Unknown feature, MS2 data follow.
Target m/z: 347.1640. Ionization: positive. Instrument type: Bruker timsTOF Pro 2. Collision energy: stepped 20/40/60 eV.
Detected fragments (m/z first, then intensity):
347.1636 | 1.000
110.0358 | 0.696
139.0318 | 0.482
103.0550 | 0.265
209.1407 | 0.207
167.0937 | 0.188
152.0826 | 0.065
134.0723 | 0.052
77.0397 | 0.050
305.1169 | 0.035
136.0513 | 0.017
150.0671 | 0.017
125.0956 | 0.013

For [M+H]+ the neutral molecule weighs 347.1640 - 1.0073 = 346.1567.
Formula: C18H23ClN4O, +2.0 ppm, RDBE 9 (one of 65 candidates at 10 ppm).
Proposed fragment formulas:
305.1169 C15H18ClN4O+, loss of propene (C3H6)
152.0826 C7H10N3O+, loss of C11H14ClN
139.0318 C8H8Cl+, loss of C10H16N4O
103.0550 C8H7+, loss of C10H17ClN4O
77.0397 C6H5+, loss of C12H19ClN4O; phenyl
Substructures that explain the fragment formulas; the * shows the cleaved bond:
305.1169 *N(C(=O)c1cnn(C(C)C)c1N)C(C)c1ccc(Cl)cc1
152.0826 *C(=O)c1cnn(C(C)C)c1N
139.0318 *C(C)c1ccc(Cl)cc1
103.0550 *c1ccc(C(*)C)cc1
These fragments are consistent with 5-amino-N-[1-(4-chlorophenyl)ethyl]-N-cyclopropyl-1-(propan-2-yl)-1H-pyrazole-4-carboxamide, C18H23ClN4O (CC(c1ccc(Cl)cc1)N(C(=O)c1cnn(C(C)C)c1N)C1CC1).
Note: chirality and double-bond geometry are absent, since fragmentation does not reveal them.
